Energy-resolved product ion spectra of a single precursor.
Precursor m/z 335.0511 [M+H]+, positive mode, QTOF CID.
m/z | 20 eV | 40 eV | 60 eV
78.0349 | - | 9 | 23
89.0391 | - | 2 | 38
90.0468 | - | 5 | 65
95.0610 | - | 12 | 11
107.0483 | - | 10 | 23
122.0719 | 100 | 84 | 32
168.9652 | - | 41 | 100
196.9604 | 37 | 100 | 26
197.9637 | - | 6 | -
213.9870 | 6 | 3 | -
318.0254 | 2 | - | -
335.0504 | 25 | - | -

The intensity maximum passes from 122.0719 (C6H8N3+) at low energy to 168.9652 (C7H6Br+) at high energy.
FRAGMENTS	196.9604 C8H6BrO+; 168.9652 C7H6Br+; 122.0719 C6H8N3+; 90.0468 C7H6+; 89.0391 C7H5+; 78.0349 C5H4N+
FORMULA	C14H15BrN4O
SMILES	Cc1ccc(C(=O)NC2(c3nnc[nH]3)CCC2)cc1Br
NAME	3-bromo-4-methyl-N-[1-(4H-1,2,4-triazol-3-yl)cyclobutyl]benzamide
